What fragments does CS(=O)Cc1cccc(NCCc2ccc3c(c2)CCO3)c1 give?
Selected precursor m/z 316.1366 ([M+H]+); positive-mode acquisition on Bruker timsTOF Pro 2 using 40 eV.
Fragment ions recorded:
# Mass, RelativeIntensity
91.055, 83
107.050, 40
117.070, 151
119.086, 75
120.082, 57
132.058, 30
145.065, 95
147.081, 999
CCS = 175.8
